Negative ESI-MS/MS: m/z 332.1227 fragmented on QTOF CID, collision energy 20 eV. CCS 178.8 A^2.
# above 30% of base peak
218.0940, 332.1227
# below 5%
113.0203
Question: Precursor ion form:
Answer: [M-H]-
Question: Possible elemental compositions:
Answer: C9H24FN5O3S2 (-1.5 ppm), C17H17F2N3O2 (+3.3 ppm), C11H20ClN7O3 (-4.9 ppm), C12H23F3NO4P (-5.1 ppm), C9H25Cl2N7S (+9.2 ppm); 52 CHNOPSFCl formulas within 10 ppm
Question: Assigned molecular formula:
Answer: C17H17F2N3O2
Question: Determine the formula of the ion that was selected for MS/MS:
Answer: C17H16F2N3O2-
Question: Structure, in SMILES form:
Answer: CN(C)Cc1ccc(C(N)=O)cc1NC(=O)c1cc(F)ccc1F
